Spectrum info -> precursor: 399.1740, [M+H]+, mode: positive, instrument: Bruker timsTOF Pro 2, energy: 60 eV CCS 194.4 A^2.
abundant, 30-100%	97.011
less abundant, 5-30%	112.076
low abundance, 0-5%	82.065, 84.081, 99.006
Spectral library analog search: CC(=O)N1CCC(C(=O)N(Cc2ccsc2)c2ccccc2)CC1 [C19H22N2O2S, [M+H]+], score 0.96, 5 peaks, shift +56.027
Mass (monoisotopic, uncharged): 398.1664
Elemental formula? C22H26N2O3S
What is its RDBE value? 11
Can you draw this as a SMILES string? COc1ccc(N(Cc2cccs2)C(=O)C2CCN(C(=O)C3CC3)CC2)cc1
